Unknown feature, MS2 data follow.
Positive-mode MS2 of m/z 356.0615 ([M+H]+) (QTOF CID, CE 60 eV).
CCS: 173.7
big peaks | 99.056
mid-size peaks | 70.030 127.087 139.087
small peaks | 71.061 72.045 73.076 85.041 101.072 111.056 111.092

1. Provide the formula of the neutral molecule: C14H18BrN3O3
2. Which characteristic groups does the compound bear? lactam; urea; benzene ring; piperazine; aryl bromide
3. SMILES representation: CC(CNC(=O)N1CCNC(=O)C1)Oc1ccccc1Br
